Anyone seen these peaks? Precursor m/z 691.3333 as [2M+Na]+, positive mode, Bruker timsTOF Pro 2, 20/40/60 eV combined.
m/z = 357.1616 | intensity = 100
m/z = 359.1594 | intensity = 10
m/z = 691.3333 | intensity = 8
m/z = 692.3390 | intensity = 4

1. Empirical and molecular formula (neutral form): C18H26N2O2S
